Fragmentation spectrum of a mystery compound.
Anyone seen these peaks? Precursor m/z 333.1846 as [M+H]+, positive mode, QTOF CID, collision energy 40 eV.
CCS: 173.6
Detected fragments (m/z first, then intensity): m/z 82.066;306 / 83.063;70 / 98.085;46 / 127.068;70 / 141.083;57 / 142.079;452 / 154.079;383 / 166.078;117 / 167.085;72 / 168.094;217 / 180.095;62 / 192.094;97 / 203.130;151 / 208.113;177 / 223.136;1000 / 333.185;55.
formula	C16H21FN6O
smiles	CCc1ncnc(N2CCN(C)C(c3nc(C4CC4)no3)C2)c1F
